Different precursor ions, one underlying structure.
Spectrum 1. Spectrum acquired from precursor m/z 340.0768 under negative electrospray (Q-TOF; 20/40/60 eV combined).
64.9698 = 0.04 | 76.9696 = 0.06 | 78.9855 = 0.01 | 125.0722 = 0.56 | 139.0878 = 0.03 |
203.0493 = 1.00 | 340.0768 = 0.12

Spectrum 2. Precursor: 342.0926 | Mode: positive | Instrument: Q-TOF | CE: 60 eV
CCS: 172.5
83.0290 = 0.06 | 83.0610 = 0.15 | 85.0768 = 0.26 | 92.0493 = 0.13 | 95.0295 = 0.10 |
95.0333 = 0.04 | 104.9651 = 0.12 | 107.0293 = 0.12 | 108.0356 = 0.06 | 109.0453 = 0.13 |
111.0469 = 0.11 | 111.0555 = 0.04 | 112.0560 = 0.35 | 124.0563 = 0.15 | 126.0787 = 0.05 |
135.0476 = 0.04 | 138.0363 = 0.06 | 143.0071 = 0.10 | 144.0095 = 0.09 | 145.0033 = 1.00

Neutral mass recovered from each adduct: 341.0841 from 340.0768 as [M-H]-, 341.0853 from 342.0926 as [M+H]+.
Best-fit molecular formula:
C14H16FN3O4S
Annotate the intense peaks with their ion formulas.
from the [M+H]+ precursor, 124.0563 C7H7FN+, 112.0560 C6H7FN+, 92.0493 C6H6N+, 85.0768 C4H9N2+, 83.0610 C4H7N2+
SMILES:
CCCc1noc(CS(=O)(=O)CC(=O)Nc2cccc(F)c2)n1
